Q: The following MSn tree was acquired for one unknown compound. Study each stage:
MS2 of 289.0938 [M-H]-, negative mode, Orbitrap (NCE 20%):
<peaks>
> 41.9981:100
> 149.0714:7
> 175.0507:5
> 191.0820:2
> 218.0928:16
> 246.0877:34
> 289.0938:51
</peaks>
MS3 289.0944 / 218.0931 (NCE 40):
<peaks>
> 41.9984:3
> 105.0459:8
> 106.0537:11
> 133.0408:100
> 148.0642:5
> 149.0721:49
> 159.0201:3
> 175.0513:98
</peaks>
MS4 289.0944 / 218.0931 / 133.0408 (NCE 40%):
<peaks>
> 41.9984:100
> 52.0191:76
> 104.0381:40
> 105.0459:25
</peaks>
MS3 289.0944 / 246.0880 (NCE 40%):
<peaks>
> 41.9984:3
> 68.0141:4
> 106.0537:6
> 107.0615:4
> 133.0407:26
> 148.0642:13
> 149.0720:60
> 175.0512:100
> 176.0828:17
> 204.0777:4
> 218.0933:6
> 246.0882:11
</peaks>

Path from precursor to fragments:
C13H13N4O4-, minus C2HNO2 gives C11H12N3O2-, minus C4H7NO gives C7H5N2O-
C13H13N4O4-, minus CHNO gives C12H12N3O3-
Formula: C13H14N4O4
Smiles: CC(=O)Nc1ccc(NC(=O)CN2CC(=O)NC2=O)cc1
